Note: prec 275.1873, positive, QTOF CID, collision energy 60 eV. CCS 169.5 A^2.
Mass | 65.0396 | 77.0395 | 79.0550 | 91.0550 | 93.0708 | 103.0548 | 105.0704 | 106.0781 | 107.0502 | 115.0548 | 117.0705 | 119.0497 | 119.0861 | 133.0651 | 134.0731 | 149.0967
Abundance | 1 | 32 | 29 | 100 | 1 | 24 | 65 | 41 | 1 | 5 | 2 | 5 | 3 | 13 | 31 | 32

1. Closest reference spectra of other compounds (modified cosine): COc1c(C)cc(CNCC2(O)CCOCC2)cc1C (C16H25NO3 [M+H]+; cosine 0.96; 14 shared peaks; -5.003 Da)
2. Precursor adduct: [M+H]+
3. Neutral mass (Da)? 274.1794
4. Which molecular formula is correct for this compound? C15H22N4O
5. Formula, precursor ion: C15H23N4O+
6. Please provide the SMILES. COc1c(C)cc(CN(C)Cc2cn(C)nn2)cc1C
